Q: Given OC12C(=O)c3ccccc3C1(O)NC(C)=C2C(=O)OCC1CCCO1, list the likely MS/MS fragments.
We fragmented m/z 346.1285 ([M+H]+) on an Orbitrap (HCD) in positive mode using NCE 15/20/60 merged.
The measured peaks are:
Product m/z | norm. int. [%] | annotation
---: | ---: | ---:
244.060 | 100.0 | C13H10NO4+
84.044 | 66.2 | C4H6NO+
105.033 | 26.4 | C7H5O+
186.112 | 25.9 | C9H16NO3+
171.044 | 14.0 | C11H7O2+
200.070 | 13.6 | C12H10NO2+
188.070 | 12.8 | C11H10NO2+
172.076 | 7.2 | C11H10NO+
183.044 | 5.3 | C12H7O2+
155.049 | 5.2 | C11H7O+
157.028 | 4.8 | 
216.065 | 4.6 | C12H10NO3+
228.065 | 4.1 | C13H10NO3+
144.080 | 4.0 | C10H10N+
129.033 | 4.0 | C9H5O+
143.049 | 3.9 | 
